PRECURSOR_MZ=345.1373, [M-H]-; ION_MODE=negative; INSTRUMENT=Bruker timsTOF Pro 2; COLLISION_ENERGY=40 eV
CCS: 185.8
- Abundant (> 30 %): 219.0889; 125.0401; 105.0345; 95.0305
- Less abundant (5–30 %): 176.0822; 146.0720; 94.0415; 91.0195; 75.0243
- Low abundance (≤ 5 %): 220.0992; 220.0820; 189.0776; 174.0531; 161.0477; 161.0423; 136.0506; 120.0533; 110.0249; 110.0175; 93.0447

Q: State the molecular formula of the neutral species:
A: C17H19FN4O3
Q: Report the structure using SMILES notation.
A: c1(OC)cccc(C(=O)NC2CCOCC2Nc2ccncn2)c1F
Q: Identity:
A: 2-fluoro-3-methoxy-N-[(3S,4S)-3-[(pyrimidin-4-yl)amino]oxan-4-yl]benzamide
